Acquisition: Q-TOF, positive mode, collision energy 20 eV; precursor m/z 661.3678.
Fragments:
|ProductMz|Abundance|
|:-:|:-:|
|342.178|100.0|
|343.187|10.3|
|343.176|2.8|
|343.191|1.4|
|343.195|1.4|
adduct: [2M+Na]+
formula: C17H25N3O3
fragments: 342.178 C17H25N3NaO3+
